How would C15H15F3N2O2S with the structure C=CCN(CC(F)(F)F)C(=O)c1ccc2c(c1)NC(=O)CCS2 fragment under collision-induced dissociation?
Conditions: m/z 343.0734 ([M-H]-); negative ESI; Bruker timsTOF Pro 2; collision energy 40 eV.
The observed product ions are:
{[148.994,95] [C7H3NOS-] [174.997,65] [176.988,6] [C8H3NO2S-] [233.989,9] [233.993,3] [253.997,22] [C10H4F2N2O2S-] [255.021,4] [C11H6F3N2S-] [259.016,3] [C10H6F3N2OS-] [272.996,46] [C10H4F3N2O2S-] [275.030,5] [C13H8FN2O2S-] [295.036,34] [C13H9F2N2O2S-] [315.043,100] [C13H10F3N2O2S-]}
Collision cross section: 178.0
